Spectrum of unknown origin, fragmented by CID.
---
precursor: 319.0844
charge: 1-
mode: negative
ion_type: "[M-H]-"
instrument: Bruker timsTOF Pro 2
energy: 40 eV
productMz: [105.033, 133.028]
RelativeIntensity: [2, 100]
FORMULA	C17H12N4O3
SMILES	Cn1c(-c2nc(-c3ccc(=O)[nH]c3)no2)cc2ccccc2c1=O
